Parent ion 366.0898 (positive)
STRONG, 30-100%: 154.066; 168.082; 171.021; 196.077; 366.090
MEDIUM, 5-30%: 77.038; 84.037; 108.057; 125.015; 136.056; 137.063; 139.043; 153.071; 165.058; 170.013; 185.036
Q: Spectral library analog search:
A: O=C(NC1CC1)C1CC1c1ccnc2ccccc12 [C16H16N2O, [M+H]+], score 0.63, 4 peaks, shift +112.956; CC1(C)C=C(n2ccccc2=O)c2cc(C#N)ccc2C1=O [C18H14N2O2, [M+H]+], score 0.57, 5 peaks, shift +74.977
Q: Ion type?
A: [M+H]+
Q: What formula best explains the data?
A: C18H17ClFNO4
Q: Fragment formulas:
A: 196.077 C10H11FNO2+, 185.036 C9H10ClO2+, 171.021 C8H8ClO2+, 168.082 C9H11FNO+, 154.066 C8H9FNO+, 139.043 C7H6FNO+, 137.063 C8H8FN+, 125.015 C7H6Cl+
Q: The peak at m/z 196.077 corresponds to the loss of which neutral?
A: C8H7ClO2
Q: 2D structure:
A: COc1ccc(N2Cc3cc(Cl)cc(OC)c3OC(C)C2=O)cc1F
Q: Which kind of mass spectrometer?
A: Orbitrap ID-X, MSn scans merged into one pseudo-MS2
Q: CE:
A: NCE 20/30/40/60 merged
